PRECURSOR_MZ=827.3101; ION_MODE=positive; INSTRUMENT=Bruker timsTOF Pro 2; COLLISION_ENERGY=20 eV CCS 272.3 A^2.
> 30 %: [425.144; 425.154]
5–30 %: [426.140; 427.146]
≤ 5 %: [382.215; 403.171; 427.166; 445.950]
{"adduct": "[2M+Na]+", "formula": "C21H26N2O4S", "precursor_ion": "C42H52N4NaO8S2+"}
